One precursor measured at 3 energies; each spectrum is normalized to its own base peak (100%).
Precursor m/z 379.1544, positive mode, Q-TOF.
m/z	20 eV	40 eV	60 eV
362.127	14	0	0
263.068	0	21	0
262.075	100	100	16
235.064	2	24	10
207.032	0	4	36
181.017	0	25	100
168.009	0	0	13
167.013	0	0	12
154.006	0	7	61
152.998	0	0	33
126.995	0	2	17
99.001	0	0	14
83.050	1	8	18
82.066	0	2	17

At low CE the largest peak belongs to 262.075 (C13H13ClN3O+); by high CE, 181.017 (C8H6ClN2O+) is largest.
{"adduct": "[M+H]+", "formula": "C18H23ClN4O3", "smiles": "CC(C)(CC(N)=O)NC(=O)C1CCN(c2noc3ccc(Cl)cc23)CC1"}
